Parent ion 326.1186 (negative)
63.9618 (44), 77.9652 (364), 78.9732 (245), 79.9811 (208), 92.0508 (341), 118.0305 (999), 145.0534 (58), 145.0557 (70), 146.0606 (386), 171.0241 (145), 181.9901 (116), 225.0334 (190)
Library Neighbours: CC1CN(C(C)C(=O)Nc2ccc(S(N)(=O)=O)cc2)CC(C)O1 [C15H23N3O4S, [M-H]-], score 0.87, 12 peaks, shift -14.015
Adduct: [M-H]-
Candidate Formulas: C14H21N3O4S (+1.8 ppm), C12H23F2N3OS2 (+2.5 ppm), C14H18FN3O5 (+8.6 ppm), C11H23Cl2N5O2 (+9.2 ppm); 50 CHNOPSFCl formulas within 10 ppm
Formula: C14H21N3O4S
Precursor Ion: C14H20N3O4S-
Fragments: 146.0606 C9H8NO-; 118.0305 C7H4NO-; 92.0508 C6H6N-; 78.9732 HNO2S-; 77.9652 NO2S-
Smiles: CC1CN(C(C)C(=O)Nc2ccc(S(N)(=O)=O)cc2)CCO1
Name: 2-(2-methylmorpholin-4-yl)-N-(4-sulfamoylphenyl)propanamide
Instrument: Bruker timsTOF Pro 2
Collision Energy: 60 eV
Ccs: 182.4
